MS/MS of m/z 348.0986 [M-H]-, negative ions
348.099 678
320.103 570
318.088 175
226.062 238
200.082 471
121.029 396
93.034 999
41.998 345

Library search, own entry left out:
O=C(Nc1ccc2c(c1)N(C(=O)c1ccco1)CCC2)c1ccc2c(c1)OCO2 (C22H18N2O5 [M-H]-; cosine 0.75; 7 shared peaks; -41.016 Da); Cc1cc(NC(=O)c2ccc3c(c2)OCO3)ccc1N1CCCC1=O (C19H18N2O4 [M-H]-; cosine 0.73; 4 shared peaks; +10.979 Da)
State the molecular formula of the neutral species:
C19H15N3O4
Any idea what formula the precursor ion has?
C19H14N3O4-
Any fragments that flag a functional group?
41.998 = cyanate
What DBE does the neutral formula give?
14
What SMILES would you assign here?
Cn1nc(-c2ccc(NC(=O)c3ccc4c(c3)OCO4)cc2)ccc1=O
Instrument:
Orbitrap ID-X
Collision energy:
45% (normalized)
